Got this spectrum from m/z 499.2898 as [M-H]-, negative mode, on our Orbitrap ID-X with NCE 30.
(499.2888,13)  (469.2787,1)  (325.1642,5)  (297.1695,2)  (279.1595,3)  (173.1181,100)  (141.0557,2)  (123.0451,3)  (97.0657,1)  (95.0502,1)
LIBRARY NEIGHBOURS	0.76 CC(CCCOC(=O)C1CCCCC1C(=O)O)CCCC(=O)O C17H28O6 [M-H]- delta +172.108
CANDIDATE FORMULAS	C23H36N10O3 (-0.2 ppm), C26H44O9 (-2.9 ppm), C20H43ClF2N8S (-3.4 ppm), C25H45ClN4O2S (+3.8 ppm); 69 CHNOPSFCl formulas within 5 ppm
FORMULA	C26H44O9
CLASS	Lipids and lipid-like molecules > Fatty Acyls > Fatty acids and conjugates
NP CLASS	Polyketides > Linear polyketides
GROUPS	carboxylic acid, ester, alcohol, epoxide, long alkyl chain
SMILES	CC(=CC(=O)OCCCCCCCCC(=O)O)CC1OCC(CC2OC2C(C)C(C)O)C(O)C1O
NAME	Mupirocin
